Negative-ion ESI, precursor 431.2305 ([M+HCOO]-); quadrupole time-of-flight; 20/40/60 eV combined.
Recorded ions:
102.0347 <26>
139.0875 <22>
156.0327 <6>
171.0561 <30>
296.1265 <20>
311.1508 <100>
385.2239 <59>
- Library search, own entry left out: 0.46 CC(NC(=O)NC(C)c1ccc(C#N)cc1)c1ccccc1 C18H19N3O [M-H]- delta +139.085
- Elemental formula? C21H30N4O3
- Which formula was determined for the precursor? C22H31N4O5-
- Top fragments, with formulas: 385.2239 C21H29N4O3-; 311.1508 C17H19N4O2-; 171.0561 C10H7N2O-
- Proposed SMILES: CN(Cc1ccc(C#N)cc1)C(=O)NCC1CCCCN1C(=O)OC(C)(C)C
